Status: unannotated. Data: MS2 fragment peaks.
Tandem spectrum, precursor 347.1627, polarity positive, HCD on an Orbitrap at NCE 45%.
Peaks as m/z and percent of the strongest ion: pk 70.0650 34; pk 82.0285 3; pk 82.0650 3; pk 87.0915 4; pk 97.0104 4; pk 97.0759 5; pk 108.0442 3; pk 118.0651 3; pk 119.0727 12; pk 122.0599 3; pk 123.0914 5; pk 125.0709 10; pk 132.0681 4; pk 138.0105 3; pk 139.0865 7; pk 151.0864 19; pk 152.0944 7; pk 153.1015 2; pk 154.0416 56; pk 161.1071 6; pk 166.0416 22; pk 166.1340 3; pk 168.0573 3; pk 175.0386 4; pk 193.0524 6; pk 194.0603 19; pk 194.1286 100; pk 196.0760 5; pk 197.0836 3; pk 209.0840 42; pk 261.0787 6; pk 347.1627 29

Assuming [M+H]+, subtracting the adduct gives 347.1627 - 1.0073 = 346.1554 Da for the neutral.
Formula: C18H23ClN4O, -1.8 ppm, RDBE 9 (one of 34 candidates at 5 ppm).
Diagnostic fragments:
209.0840 C11H14ClN2+, loss of C7H10N2O
194.1286 C10H16N3O+, loss of C8H8ClN
166.0416 C9H9ClN+, loss of C9H15N3O
154.0416 C8H9ClN+, loss of C10H15N3O
151.0864 C8H11N2O+, loss of C10H13ClN2
139.0865 C7H11N2O+, loss of C11H13ClN2
125.0709 C6H9N2O+, loss of C12H15ClN2
119.0727 C8H9N+, loss of C10H15ClN3O
70.0650 C4H8N+, loss of C14H16ClN3O
Hence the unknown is CC(C)c1nc(=O)cc(CN2CCN(c3ccccc3Cl)CC2)[nH]1, corresponding to C18H23ClN4O.
